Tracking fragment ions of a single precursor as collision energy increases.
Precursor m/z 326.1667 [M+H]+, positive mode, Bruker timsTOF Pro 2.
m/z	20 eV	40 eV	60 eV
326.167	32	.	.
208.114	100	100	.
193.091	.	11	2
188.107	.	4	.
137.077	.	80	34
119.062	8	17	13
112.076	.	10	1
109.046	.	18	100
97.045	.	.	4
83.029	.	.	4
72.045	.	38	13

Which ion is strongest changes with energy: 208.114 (C12H15FNO+) at the low end, 109.046 (C7H6F+) at the high end.
{"fragments": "208.114 C12H15FNO+, 193.091 C11H12FNO+, 137.077 C9H10F+, 112.076 C6H10NO+, 109.046 C7H6F+, 72.045 C3H6NO+", "formula": "C19H20FN3O", "smiles": "CC(C)(C(=O)NCCn1cnc2ccccc21)c1ccc(F)cc1"}
